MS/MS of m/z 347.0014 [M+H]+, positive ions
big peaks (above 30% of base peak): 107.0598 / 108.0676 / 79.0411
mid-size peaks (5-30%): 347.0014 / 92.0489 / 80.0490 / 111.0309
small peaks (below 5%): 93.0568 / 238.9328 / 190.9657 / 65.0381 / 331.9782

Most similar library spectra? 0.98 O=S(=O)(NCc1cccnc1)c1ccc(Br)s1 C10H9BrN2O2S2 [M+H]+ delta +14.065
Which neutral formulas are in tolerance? C13H12Cl2N2O3S (-1.3 ppm), C7H15ClF3N2O2PS2 (-3.5 ppm), C11H10F4O4S2 (-4.5 ppm); 68 CHNOPSFCl formulas within 5 ppm
Suggest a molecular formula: C13H12Cl2N2O3S
Exercise: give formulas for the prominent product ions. 108.0676 C6H8N2+; 107.0598 C6H7N2+; 79.0411 C5H5N+
Proposed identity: 3,4-dichloro-2-methoxy-N-(pyridin-3-ylmethyl)benzenesulfonamide
In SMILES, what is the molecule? COc1c(S(=O)(=O)NCc2cccnc2)ccc(Cl)c1Cl
Instrument: Orbitrap ID-X
Collision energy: NCE 45%
